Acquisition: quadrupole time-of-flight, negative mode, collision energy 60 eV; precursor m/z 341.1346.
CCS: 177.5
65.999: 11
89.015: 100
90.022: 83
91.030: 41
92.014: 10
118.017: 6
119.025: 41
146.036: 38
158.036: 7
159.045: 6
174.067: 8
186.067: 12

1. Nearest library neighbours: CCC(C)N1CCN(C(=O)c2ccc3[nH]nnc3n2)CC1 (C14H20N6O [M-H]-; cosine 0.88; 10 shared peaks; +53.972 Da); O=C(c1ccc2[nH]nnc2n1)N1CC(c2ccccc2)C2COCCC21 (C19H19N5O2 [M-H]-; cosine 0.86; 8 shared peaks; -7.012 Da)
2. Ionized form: [M-H]-
3. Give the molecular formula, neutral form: C14H17F3N6O
4. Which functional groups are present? amide; tertiary amine; pyridine; piperazine; trifluoromethyl
5. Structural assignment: CC1CN(C(=O)c2ccc3[nH]nnc3n2)CC(C)N1CC(F)(F)F
